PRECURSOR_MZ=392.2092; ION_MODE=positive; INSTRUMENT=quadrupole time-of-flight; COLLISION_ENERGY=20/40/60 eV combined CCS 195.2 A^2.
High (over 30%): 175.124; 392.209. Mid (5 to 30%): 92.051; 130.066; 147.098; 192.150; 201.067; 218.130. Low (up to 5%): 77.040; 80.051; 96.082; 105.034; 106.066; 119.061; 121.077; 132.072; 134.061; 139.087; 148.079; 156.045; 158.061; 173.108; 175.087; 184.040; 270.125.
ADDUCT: [M+H]+
FORMULA: C22H25N5O2
SMILES: c1ccccc1-c1onc(C)c1NC(=O)NC1CCN(Cc2ccncc2)CC1
NAME: 3-(3-methyl-5-phenyl-1,2-oxazol-4-yl)-1-{1-[(pyridin-4-yl)methyl]piperidin-4-yl}urea
